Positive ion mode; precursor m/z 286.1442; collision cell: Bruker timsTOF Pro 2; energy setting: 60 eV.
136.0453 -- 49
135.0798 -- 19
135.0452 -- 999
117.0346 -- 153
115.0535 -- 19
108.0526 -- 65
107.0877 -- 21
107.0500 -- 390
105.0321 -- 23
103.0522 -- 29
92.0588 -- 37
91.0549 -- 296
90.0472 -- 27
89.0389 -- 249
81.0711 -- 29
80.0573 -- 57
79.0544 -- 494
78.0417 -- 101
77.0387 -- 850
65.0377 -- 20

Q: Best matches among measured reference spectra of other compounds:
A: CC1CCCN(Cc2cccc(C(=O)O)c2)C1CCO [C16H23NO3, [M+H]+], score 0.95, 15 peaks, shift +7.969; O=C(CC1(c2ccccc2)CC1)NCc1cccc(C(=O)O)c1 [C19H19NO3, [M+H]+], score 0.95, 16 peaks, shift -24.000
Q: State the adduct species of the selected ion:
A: [M+H]+
Q: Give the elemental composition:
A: C17H19NO3
Q: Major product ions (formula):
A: 135.0452 C8H7O2+, 107.0500 C7H7O+, 91.0549 C7H7+, 79.0544 C6H7+, 77.0387 C6H5+
Q: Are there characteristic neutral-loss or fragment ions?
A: 91.0549 = benzyl/tropylium; 77.0387 = phenyl
Q: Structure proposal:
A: O=C(O)c1cccc(CNC(=O)C2C3C4CCC(C4)C23)c1
